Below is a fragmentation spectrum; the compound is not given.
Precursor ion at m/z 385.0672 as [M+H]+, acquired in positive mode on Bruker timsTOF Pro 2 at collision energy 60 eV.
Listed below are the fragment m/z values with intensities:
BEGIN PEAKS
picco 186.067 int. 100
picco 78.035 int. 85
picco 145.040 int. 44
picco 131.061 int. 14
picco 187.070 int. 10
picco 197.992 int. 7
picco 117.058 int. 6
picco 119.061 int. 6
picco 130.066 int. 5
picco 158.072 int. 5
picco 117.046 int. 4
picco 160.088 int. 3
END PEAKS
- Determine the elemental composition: C18H17BrN4O
- Annotation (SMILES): n1(-c2ccccn2)ncc(C(=O)Nc2c(C)cc(Br)cc2C)c1C
- Common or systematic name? N-(4-bromo-2,6-dimethylphenyl)-5-methyl-1-(pyridin-2-yl)-1H-pyrazole-4-carboxamide
